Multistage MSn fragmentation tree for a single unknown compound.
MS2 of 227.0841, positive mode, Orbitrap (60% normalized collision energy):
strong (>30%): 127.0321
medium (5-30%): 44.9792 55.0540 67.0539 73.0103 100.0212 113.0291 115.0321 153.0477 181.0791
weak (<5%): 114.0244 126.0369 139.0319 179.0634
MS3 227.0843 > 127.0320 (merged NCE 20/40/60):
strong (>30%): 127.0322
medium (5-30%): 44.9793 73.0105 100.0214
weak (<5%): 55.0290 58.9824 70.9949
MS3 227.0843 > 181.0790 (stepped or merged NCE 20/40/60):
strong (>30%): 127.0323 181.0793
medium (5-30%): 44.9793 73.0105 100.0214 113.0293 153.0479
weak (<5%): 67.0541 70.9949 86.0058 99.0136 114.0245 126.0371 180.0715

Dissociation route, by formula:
C10H15N2O2S+ -(C5H8O2)-> C5H7N2S+
C10H15N2O2S+ -(CH2O2)-> C9H13N2S+
So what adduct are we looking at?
[M+H]+
Elemental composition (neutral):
C10H14N2O2S
Name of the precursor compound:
1-(4-methyl-1,3-thiazol-2-yl)piperidine-4-carboxylic acid
SMILES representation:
Cc1csc(N2CCC(C(=O)O)CC2)n1
